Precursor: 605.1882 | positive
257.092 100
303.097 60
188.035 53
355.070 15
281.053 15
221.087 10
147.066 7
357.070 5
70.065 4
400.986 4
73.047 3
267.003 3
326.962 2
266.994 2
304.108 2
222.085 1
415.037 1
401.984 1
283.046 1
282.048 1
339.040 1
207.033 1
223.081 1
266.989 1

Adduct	[2M+H]+
Formula	C15H14N2O5
Fragments	303.097 C15H15N2O5+, 257.092 C14H13N2O3+, 188.035 C10H6NO3+
Smiles	CN1C(=O)c2ccc(C(=O)N3CCCC3C(=O)O)cc2C1=O
Instrument	Bruker timsTOF Pro 2
Collision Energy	40 eV
Ccs	231.2
